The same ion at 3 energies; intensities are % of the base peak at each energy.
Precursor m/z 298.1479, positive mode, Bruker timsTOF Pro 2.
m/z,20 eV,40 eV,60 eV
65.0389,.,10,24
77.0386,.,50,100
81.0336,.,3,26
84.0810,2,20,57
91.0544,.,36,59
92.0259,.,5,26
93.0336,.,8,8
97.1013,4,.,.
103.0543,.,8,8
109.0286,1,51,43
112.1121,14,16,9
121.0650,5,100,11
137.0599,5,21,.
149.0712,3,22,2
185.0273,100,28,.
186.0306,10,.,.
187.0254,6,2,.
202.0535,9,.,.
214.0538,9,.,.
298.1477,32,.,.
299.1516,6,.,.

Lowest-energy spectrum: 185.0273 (C8H9O3S+) on top. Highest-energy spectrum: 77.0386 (C6H5+) on top.
Q: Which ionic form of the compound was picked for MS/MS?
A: [M+H]+
Q: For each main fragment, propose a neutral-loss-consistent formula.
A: 185.0273 C8H9O3S+; 121.0650 C8H9O+; 112.1121 C7H14N+; 92.0259 C6H4O+; 91.0544 C7H7+; 84.0810 C5H10N+; 77.0386 C6H5+; 65.0389 C5H5+
Q: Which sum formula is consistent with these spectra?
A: C15H23NO3S
Q: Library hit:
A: (2R)-1-(4-ethoxybenzenesulfonyl)-2-ethylpiperidine
Q: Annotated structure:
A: CCOc1ccc(S(=O)(=O)N2CCCCC2CC)cc1
